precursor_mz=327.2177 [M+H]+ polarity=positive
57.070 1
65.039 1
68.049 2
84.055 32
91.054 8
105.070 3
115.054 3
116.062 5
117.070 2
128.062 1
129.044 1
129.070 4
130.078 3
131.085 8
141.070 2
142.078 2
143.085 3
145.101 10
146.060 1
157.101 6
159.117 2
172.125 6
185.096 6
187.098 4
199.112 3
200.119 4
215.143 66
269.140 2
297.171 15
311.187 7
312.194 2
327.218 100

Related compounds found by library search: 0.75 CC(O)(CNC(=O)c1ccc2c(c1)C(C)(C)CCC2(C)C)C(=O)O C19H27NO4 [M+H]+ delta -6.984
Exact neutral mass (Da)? 326.2107
Write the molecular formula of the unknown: C19H26N4O
Determine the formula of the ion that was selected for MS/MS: C19H27N4O+
Functional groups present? amide, benzene ring
Compound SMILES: Cn1nncc1CNC(=O)c1ccc2c(c1)C(C)(C)CCC2(C)C
MS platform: Orbitrap ID-X, MSn scans merged into one pseudo-MS2
Energy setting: stepped or merged NCE 20/40/60
